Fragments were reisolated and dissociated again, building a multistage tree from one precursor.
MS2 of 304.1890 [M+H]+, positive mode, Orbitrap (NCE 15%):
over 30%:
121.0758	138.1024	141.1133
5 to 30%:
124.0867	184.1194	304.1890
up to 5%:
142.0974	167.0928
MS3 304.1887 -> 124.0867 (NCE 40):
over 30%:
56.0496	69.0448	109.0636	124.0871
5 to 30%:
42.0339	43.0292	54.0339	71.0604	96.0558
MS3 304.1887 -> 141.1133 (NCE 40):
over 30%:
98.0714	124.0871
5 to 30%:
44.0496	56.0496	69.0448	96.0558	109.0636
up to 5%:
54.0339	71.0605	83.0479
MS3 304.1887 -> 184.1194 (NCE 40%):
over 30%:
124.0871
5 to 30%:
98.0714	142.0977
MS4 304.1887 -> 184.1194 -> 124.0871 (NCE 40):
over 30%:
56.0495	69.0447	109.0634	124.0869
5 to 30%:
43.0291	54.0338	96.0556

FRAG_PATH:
C14H22N7O+ -(C8H12N4O)-> C6H10N3+
C14H22N7O+ -(C8H9N3O)-> C6H13N4+
C14H22N7O+ -(C7H8N2)-> C7H14N5O+ -(CH4N2O)-> C6H10N3+
1. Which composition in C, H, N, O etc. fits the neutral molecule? C14H21N7O
2. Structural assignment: CCc1nc(C(C)NC(=O)NC2CCCc3cn[nH]c32)n[nH]1
